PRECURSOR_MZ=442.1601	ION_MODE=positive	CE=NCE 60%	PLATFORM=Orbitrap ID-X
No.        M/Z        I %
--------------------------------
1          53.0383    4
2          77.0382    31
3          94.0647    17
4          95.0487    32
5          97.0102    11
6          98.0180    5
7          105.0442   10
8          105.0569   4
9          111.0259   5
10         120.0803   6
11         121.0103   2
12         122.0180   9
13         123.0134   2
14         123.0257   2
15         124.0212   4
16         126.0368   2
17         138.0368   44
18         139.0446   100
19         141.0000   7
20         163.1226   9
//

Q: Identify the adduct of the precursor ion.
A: [M+H]+
Q: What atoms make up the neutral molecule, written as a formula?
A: C23H27N3O2S2
Q: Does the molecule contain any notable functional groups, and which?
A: tertiary amine, aniline nitrogen, sulfonamide, benzene ring, piperazine, thiophene
Q: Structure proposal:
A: c1(N2CCN(C(c3cccs3)C(C)NS(=O)(=O)c3ccccc3)CC2)ccccc1
